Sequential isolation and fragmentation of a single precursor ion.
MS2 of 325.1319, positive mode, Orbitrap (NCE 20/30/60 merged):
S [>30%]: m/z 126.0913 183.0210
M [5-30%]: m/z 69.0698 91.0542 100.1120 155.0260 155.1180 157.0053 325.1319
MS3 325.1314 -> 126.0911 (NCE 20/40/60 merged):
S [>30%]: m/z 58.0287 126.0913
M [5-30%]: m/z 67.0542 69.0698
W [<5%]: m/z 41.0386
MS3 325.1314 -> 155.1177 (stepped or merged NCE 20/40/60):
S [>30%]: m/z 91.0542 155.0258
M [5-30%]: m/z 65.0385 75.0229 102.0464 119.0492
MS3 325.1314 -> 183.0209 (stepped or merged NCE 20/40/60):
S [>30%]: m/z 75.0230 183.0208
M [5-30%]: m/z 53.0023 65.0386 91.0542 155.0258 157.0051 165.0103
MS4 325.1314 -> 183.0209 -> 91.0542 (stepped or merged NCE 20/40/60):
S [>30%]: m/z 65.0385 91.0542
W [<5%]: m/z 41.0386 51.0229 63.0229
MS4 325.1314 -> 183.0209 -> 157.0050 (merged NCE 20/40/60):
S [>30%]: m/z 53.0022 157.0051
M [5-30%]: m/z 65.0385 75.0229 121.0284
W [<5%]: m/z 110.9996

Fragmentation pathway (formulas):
C16H22ClN2O3+ -(C9H10ClNO2)-> C7H12NO+
C16H22ClN2O3+ -(C8H7ClO2)-> C8H15N2O+
C16H22ClN2O3+ -(C7H14N2O)-> C9H8ClO2+ -(C2HClO2)-> C7H7+
C16H22ClN2O3+ -(C7H14N2O)-> C9H8ClO2+ -(C2H2)-> C7H6ClO2+
{"adduct": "[M+H]+", "formula": "C16H21ClN2O3", "name": "1-[(8-chloro-2,3-dihydro-1,4-benzodioxin-6-yl)methyl]-3-cyclopentyl-3-methylurea", "smiles": "CN(C(=O)NCc1cc(Cl)c2c(c1)OCCO2)C1CCCC1"}
